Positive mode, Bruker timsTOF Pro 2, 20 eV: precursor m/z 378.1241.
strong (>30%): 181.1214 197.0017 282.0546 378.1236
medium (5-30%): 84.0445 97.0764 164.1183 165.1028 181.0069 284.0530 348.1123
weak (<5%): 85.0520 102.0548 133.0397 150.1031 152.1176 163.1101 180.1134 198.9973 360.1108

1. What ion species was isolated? [M+H]+
2. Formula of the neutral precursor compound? C16H19N5O4S
3. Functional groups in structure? sulfonamide, benzene ring, imidazole, pyrazole
4. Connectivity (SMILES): O=S(=O)(NC1CCOC1c1cnn(CC)c1)c1ccc2[nH]c(=O)[nH]c2c1
